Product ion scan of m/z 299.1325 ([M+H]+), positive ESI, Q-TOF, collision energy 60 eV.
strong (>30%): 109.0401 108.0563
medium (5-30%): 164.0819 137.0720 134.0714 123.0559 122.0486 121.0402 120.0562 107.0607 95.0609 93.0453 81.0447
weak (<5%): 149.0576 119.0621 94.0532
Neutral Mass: 298.1241
Formula: C13H16F2N4O2
Groups: amide, pyrazole
Name: N-(3,3-difluorobutan-2-yl)-4-methyl-2-(1-methyl-1H-pyrazol-4-yl)-1,3-oxazole-5-carboxamide
Smiles: Cc1nc(-c2cnn(C)c2)oc1C(=O)NC(C)C(C)(F)F
